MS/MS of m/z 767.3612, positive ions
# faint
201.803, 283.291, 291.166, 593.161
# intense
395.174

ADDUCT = [2M+Na]+
NEUTRAL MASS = 372.1849
FORMULA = C21H25FN2O3
FRAGMENTS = 395.174 C21H25FN2NaO3+
RDBE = 10
INSTRUMENT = Bruker timsTOF Pro 2
COLLISION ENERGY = 40 eV
CCS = 272.4
